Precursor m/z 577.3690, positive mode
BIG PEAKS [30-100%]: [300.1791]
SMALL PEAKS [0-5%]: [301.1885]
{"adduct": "[2M+Na]+", "neutral_mass": "277.1903", "formula": "C14H23N5O", "precursor_ion": "C28H46N10NaO2+", "instrument": "Bruker timsTOF Pro 2", "collision_energy": "20 eV", "ccs": "237.5"}
